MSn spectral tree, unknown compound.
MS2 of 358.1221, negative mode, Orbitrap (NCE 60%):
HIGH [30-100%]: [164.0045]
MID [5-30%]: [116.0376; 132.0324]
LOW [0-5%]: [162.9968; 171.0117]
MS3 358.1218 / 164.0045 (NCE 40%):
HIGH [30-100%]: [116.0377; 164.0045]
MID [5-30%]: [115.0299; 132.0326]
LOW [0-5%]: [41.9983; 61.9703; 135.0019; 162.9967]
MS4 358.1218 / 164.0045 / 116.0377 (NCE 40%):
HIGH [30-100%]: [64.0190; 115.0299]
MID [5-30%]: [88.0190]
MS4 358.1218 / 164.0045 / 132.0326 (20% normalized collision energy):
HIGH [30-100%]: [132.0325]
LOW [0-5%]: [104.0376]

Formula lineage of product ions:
C18H20N3O3S-, minus C11H16NO2 gives C7H4N2OS-, minus OS gives C7H4N2-
C18H20N3O3S-, minus C11H16NO2 gives C7H4N2OS-, minus S gives C7H4N2O-
1. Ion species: [M-H]-
2. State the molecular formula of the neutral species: C18H21N3O3S
3. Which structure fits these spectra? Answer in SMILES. COCCCOc1ccnc(C[S+]([O-])c2nc3ccccc3[nH]2)c1C
4. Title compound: Rabeprazole
